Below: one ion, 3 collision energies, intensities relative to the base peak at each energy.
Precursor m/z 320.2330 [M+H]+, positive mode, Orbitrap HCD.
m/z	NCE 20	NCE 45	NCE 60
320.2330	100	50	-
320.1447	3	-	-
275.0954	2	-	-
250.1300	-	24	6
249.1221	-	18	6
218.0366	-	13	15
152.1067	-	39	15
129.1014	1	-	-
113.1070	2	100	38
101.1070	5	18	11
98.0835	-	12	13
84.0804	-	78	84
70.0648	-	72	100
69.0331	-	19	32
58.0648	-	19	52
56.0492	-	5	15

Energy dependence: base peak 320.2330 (C18H30N3O2+) at low CE -> 70.0648 (C4H8N+) at high CE.
From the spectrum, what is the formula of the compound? C18H29N3O2. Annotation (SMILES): C1CC1C(=O)N1CCC(OCC#CCN2CCN(C)CC2)CC1.
